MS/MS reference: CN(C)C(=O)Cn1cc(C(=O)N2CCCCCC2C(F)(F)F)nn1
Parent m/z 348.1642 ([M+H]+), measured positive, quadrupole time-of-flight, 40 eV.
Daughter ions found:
major (> 30 %): 86.060
moderate (5–30 %): 72.045,82.029,110.024,113.071,125.072,153.066,190.084,218.080,219.110,247.105
minor (≤ 5 %): 94.066,152.069,155.082,166.084,168.100
